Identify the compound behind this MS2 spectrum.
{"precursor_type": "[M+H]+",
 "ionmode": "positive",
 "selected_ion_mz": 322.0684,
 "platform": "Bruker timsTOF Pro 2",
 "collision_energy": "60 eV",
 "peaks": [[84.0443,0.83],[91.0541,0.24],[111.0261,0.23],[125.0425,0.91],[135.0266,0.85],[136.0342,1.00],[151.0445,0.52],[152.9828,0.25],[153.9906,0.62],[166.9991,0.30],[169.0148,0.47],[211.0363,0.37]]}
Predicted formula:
C14H15N3O2S2
What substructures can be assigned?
amide; lactam; thiophene; thiazole
SMILES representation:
s1c(C)ccc1-c1nc(NC(=O)C2CCC(=O)N2)sc1C
